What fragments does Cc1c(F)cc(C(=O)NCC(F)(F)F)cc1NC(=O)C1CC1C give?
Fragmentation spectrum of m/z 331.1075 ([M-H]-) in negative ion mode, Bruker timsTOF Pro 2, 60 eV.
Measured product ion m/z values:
104.0509 6; 124.0570 100; 133.0460 15;
134.0430 3; 173.0516 3; 177.0473 9;
188.0392 4; 189.0471 3; 190.0668 2;
232.0449 2
CCS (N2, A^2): 172.0
